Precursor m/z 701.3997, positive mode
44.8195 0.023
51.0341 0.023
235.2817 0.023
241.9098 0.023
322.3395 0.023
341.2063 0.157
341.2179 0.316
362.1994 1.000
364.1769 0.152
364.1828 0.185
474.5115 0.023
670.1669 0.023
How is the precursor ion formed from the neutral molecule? [2M+Na]+
How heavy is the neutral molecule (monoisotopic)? 339.2059
Neutral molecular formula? C19H25N5O
Instrument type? Bruker timsTOF Pro 2
Collision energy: 20 eV
Collision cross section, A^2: 262.9
